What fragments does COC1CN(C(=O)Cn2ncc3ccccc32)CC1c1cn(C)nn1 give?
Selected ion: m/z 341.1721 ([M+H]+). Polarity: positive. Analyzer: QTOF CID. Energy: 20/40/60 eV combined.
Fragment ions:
131.0607 (999) [C8H7N2+]  341.1721 (463) [C17H21N6O2+]  183.1242 (290) [C8H15N4O+]  103.0546 (164)  77.0390 (134) [C6H5+]  135.0921 (126)  104.0504 (109)  195.1232 (90) [C9H15N4O+]  122.0838 (84) [C7H10N2+]  107.0618 (84) [C6H7N2+]  126.0917 (83) [C7H12NO+]  121.0763 (62) [C7H9N2+]  94.0656 (58) [C6H8N+]  108.0683 (47) [C6H8N2+]  163.0884 (40)  80.0500 (33) [C5H6N+]
